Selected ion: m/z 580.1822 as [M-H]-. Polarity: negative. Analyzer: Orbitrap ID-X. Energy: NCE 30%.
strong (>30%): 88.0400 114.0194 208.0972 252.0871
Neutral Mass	581.1897
Candidate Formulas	C30H31NO11 (-0.4 ppm), C28H28FN5O8 (-4.7 ppm), C19H37Cl2N5O11 (+4.8 ppm); 309 CHNOPSFCl formulas within 5 ppm
Formula	C30H31NO11
Fragments	252.0871 C12H14NO5-; 208.0972 C11H14NO3-; 114.0194 C4H4NO3-; 88.0400 C3H6NO2-
Smiles	COc1cc(C)c(C(=O)Oc2cc(C)c(C(=O)Oc3cc(C)c(C(=O)NC(C)C(=O)O)c(O)c3)c(OC)c2)c(OC)c1
Name	Amidepsine E
